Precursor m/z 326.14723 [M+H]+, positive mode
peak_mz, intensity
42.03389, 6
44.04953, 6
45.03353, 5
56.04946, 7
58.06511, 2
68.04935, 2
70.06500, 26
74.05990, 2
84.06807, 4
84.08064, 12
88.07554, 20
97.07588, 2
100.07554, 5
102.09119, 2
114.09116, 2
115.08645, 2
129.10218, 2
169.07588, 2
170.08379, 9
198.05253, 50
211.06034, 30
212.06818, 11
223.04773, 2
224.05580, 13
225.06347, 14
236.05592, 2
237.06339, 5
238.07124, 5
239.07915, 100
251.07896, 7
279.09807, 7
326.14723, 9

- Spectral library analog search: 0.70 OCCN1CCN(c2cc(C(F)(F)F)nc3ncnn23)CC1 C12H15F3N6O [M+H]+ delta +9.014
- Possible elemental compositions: C16H18F3N3O (-0.7 ppm), C12H24ClN3O5 (-1.5 ppm), C9H15F4N9 (+4.0 ppm); 19 CHNOPSFCl formulas within 5 ppm
- Formula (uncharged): C16H18F3N3O
- Groups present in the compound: alcohol; tertiary amine; benzene ring; pyridine; piperazine; trifluoromethyl
- Best-matching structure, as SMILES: C1CN(c2ccnc3cc(C(F)(F)F)ccc23)CCN1CCO
- Which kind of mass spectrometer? Orbitrap ID-X
- Which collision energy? 60% (normalized)
